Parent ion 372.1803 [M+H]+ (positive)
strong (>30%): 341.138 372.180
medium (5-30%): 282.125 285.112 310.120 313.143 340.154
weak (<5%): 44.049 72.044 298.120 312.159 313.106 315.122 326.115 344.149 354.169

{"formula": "C21H25NO5", "class": "Tropones", "np_class": "Alkaloids / Tyrosine alkaloids / Phenethylisoquinoline alkaloids", "name": "Demecolcine", "smiles": "CNC1CCc2cc(OC)c(OC)c(OC)c2-c2ccc(OC)c(=O)cc21", "main_genus": "Colchicum", "instrument": "Orbitrap ID-X", "collision_energy": "NCE 20%"}
